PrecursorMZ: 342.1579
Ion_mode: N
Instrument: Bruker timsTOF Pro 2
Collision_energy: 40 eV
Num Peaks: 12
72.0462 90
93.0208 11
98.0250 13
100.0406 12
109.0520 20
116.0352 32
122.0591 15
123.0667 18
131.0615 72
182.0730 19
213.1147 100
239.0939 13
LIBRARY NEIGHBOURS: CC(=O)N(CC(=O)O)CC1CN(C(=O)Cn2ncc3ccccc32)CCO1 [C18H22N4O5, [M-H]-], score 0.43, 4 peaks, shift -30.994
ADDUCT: [M-H]-
CANDIDATE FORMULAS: C17H21N5O3 (+2.1 ppm), C16H25NO7 (+6.0 ppm), C14H27F2NO4S (+6.7 ppm); 41 CHNOPSFCl formulas within 10 ppm
FORMULA: C17H21N5O3
RDBE: 10
SMILES: CNC(=O)CC(=O)N1CCOCC1c1ncnn1Cc1ccccc1
